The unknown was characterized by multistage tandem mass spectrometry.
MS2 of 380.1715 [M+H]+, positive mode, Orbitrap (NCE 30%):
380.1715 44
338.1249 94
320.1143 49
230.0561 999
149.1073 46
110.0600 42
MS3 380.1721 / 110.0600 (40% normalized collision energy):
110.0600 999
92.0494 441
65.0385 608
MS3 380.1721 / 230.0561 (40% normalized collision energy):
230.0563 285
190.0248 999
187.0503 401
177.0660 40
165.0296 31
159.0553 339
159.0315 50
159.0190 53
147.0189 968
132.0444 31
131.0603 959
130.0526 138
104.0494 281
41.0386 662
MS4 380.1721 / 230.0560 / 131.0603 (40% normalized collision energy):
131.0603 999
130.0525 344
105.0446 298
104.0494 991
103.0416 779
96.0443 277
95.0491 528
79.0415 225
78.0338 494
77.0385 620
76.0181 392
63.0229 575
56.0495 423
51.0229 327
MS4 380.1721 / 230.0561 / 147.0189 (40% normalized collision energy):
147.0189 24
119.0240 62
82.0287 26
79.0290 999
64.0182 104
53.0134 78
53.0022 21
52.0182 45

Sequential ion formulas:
C20H22N5O3+, minus C9H14N2 gives C11H8N3O3+, minus C3HNO3 gives C8H7N2+
C20H22N5O3+, minus C9H14N2 gives C11H8N3O3+, minus C4H5NO gives C7H3N2O2+
formula	C20H21N5O3
smiles	CC(C)N(Cc1ccccn1)C(=O)c1cnc2c(c1)c(=O)[nH]c(=O)n2C1CC1
